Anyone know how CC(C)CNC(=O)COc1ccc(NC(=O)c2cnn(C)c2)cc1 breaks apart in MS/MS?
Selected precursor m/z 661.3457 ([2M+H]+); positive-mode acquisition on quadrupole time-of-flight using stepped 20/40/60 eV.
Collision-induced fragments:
331.1773 , 100; 111.0920 , 35; 123.0915 , 29; 166.0984 , 25; 109.0400 , 21; 217.0850 , 7; 230.0926 , 4
